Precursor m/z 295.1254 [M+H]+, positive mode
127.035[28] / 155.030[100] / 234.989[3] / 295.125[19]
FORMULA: C15H16F2N2O2
RDBE: 8
GROUPS: amide, lactam, benzene ring, piperazine, aryl fluoride
SMILES: Cc1cc(F)c(C(=O)N2CCN3C(=O)CCC3C2)cc1F
INSTRUMENT: Orbitrap ID-X
COLLISION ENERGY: NCE 20/30/60 merged
